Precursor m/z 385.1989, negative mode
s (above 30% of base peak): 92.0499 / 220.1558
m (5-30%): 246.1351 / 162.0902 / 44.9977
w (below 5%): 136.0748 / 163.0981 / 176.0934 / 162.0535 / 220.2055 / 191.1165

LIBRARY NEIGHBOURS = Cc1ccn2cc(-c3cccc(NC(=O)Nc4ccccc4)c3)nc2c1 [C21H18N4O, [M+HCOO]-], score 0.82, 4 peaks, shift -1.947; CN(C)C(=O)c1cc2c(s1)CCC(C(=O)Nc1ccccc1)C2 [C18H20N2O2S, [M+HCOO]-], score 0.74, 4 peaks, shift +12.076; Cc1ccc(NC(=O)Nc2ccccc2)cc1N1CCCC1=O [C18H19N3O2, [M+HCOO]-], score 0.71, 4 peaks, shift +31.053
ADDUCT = [M+HCOO]-
FORMULA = C18H24N6O
RDBE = 10
GROUPS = tertiary amine; urea; benzene ring; piperazine; pyrimidine
SMILES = N(C(=O)Nc1c(C)nc(N2CCN(C)CC2)nc1C)c1ccccc1
INSTRUMENT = Orbitrap ID-X
COLLISION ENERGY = NCE 60
